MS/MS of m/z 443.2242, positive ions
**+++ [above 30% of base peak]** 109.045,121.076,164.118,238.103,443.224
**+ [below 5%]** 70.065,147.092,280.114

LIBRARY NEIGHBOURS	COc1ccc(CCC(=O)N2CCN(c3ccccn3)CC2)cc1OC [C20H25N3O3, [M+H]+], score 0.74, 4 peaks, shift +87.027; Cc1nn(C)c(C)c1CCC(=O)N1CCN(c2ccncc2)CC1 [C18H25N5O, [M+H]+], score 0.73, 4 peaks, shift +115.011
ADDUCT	[M+H]+
NEUTRAL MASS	442.2169
FORMULA	C27H27FN4O
FRAGMENTS	280.114 C18H15FNO+, 238.103 C16H13FN+, 164.118 C9H14N3+, 121.076 C7H9N2+, 109.045 C7H6F+
NAME	3-{1-[(2-FLUOROPHENYL)METHYL]-1H-INDOL-3-YL}-1-[4-(PYRIDIN-2-YL)PIPERAZIN-1-YL]PROPAN-1-ONE
SMILES	O=C(CCc1cn(Cc2ccccc2F)c2ccccc12)N1CCN(c2ccccn2)CC1
INSTRUMENT	Orbitrap ID-X
COLLISION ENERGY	merged NCE 20/30/60
